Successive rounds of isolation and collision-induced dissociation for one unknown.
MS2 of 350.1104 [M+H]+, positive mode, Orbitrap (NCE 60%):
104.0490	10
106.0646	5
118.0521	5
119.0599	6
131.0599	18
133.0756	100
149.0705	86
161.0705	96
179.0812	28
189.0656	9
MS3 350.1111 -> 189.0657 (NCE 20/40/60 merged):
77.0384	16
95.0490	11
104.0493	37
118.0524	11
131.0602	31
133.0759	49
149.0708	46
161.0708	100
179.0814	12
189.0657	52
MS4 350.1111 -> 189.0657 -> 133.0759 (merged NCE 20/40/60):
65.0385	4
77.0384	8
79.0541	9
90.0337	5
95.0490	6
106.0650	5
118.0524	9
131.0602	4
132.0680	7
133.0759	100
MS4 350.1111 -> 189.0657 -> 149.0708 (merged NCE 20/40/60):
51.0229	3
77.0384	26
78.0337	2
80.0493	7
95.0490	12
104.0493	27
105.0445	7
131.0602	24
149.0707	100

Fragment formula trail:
C17H15F3N3O2+ -(C7H6F3N)-> C10H9N2O2+ -(C2O2)-> C8H9N2+
C17H15F3N3O2+ -(C7H6F3N)-> C10H9N2O2+ -(C2O)-> C8H9N2O+
1. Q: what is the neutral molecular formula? C17H14F3N3O2
2. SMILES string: Cc1cc(C)n(CC(=O)Nc2ccccc2C(F)(F)F)c(=O)c1C#N
